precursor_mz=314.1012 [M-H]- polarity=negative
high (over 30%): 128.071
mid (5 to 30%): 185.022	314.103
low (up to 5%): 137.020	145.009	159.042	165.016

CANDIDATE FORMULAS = C15H16F3NO3 (+0.8 ppm), C11H15F2N7S (+2.2 ppm), C9H21N3O7S (-4.9 ppm); 47 CHNOPSFCl formulas within 10 ppm
FORMULA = C15H16F3NO3
FRAGMENTS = 185.022 C9H4F3O-, 128.071 C6H10NO2-
SMILES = O=C(O)C1CCCN(C(=O)Cc2ccc(C(F)(F)F)cc2)C1
INSTRUMENT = Bruker timsTOF Pro 2
COLLISION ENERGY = 20/40/60 eV combined
CCS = 171.9
